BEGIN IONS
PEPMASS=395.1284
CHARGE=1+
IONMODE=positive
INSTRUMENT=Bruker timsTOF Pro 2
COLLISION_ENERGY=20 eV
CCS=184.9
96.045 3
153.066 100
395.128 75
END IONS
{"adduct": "[M+H]+", "formula": "C18H20ClFN4O3", "smiles": "Cn1cc(CN(C(=O)c2ccc(F)cc2Cl)C2CCNC2)c(=O)n(C)c1=O"}
